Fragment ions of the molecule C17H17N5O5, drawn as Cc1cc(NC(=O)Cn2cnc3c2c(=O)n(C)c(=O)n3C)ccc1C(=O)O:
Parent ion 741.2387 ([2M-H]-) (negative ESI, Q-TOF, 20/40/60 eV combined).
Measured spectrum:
strong (30-100%):
370.1151
weak (0-5%):
136.0482 219.0543 193.0724
CCS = 268.4
